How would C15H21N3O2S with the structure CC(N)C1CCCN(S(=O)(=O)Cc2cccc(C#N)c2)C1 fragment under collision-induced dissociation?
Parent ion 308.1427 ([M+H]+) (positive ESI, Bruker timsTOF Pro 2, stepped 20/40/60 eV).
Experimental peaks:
89.039 (int. 22)
96.081 (int. 3)
110.097 (int. 3)
116.050 (int. 100)
159.092 (int. 8)
223.054 (int. 3)
227.154 (int. 45)
291.116 (int. 4)
308.143 (int. 23)
Ion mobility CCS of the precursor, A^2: 174.7
